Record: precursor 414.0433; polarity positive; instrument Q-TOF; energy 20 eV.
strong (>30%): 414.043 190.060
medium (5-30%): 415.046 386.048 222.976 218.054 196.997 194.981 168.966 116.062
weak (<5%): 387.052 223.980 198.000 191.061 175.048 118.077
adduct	[M+H]+
formula	C17H15BrF3N3O
groups	amide, benzene ring, pyrazole, trifluoromethyl, aryl bromide
name	5-[1-(4-bromophenyl)cyclopropanecarbonyl]-3-(trifluoromethyl)-1H,4H,5H,6H,7H-pyrazolo[4,3-c]pyridine
smiles	c1cc(C2(C(=O)N3CCc4[nH]nc(C(F)(F)F)c4C3)CC2)ccc1Br
